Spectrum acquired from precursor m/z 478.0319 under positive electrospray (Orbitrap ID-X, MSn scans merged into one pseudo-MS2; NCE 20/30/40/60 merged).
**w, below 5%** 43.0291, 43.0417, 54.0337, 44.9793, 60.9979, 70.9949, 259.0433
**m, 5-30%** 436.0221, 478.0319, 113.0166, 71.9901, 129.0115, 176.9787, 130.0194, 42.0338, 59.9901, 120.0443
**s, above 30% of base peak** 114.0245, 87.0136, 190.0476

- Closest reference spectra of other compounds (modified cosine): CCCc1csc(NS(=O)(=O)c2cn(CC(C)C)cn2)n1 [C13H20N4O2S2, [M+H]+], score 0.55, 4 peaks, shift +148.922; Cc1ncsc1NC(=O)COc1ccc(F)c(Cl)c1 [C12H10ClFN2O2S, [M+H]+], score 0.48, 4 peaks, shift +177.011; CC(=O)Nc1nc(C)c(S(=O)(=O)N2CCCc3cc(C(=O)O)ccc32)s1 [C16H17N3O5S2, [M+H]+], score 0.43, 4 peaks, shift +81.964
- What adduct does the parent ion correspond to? [M+H]+
- What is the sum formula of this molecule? C15H13F6N3O4S2
- Loss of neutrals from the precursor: C2H2O (ketene) to 436.0221
- RDB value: 8
- Inferred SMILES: CC(=O)Nc1nc(C)c(S(=O)(=O)Nc2ccc(C(O)(C(F)(F)F)C(F)(F)F)cc2)s1
